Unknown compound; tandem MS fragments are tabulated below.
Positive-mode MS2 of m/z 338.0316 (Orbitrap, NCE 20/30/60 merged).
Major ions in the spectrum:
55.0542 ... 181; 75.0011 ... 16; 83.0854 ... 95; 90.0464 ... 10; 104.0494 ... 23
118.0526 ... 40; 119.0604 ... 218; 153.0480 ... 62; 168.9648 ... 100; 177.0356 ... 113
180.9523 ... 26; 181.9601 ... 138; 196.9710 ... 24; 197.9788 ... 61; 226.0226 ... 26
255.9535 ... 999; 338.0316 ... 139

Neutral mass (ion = [M+H]+): 338.0316 - 1.0073 = 337.0243 Da.
The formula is C14H16BrN3S (-1.5 ppm, RDBE 8).
Key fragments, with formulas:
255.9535 C8H7BrN3S+, loss of C6H10
177.0356 C8H7N3S+, loss of C6H10Br
153.0480 C7H9N2S+, loss of C7H8BrN
83.0854 C6H11+, loss of C8H6BrN3S
55.0542 C4H7+, loss of C10H10BrN3S
Suggested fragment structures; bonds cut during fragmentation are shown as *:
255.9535 *n1c(-c2ccccc2Br)n[nH]c1=S
177.0356 *c1ccccc1-c1n[nH]c(=S)n1*
83.0854 *C1CCCCC1
The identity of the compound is S=c1[nH]nc(-c2ccccc2Br)n1C1CCCCC1, formula C14H16BrN3S.
